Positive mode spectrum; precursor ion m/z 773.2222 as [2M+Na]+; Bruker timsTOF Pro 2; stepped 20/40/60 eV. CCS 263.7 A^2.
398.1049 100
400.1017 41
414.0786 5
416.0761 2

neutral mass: 375.1150
formula: C19H19ClFN3O2
